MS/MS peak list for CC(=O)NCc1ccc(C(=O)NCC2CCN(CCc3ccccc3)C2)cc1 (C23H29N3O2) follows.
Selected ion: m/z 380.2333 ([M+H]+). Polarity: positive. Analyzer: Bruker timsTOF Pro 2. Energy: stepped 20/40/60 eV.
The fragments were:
abundant (>30%) at m/z 380.234; 176.071.
less abundant (5-30%) at m/z 105.070; 106.065; 134.060; 89.039; 79.054.
low abundance (<5%) at m/z 188.144; 186.128; 77.039.
Collision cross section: 196.9
